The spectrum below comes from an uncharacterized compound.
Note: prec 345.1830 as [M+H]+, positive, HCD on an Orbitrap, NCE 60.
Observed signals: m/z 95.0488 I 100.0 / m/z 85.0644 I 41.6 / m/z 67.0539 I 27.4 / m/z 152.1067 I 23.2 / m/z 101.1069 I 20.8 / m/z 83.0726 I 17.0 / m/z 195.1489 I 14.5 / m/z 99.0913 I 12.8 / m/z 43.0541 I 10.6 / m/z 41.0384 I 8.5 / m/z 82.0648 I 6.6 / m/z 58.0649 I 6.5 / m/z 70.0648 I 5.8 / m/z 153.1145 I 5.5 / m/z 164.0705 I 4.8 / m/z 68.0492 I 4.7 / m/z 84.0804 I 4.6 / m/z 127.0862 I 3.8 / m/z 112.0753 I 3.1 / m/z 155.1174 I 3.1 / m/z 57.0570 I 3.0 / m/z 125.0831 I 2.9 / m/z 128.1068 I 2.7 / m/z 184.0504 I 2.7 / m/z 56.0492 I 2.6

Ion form [M+H]+; neutral M computed as 345.1830 - 1.0073 = 344.1757.
We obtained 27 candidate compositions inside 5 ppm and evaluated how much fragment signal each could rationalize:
C17H21FN6O -1.1 ppm, 99%
C16H25FN2O5 +2.8 ppm, 99%
C16H28N2O4S -3.6 ppm, 100%
C12H24N8O2S +4.2 ppm, 99%
C17H21FN6O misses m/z 164.0705; C16H28N2O4S gets it as C9H10NO2+.
Formula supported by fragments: C16H28N2O4S, -3.6 ppm, RDBE 4.
Breaking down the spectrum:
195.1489 C11H19N2O+, loss of C5H10O3S
152.1067 C9H14NO+, loss of C7H15NO3S
101.1069 C5H13N2+, loss of C11H16O4S
99.0913 C5H11N2+, loss of C11H18O4S
95.0488 C6H7O+, loss of C10H22N2O3S
85.0644 C5H9O+, loss of C11H20N2O3S
83.0726 C5H9N+, loss of C11H20NO4S
67.0539 C5H7+, loss of C11H22N2O4S
43.0541 C3H7+, loss of C13H22N2O4S
In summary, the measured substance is CC(C)C(=O)N1CCCN(C(=O)C2(S(C)(=O)=O)CCCC2)CC1, of composition C16H28N2O4S.
